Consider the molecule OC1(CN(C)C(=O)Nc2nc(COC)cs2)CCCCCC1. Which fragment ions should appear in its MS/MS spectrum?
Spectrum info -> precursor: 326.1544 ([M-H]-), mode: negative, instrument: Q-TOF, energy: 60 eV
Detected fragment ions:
big peaks:
111.003,112.052
mid-size peaks:
83.992,95.026,101.006,111.083
small peaks:
77.015,143.028
CCS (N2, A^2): 184.3
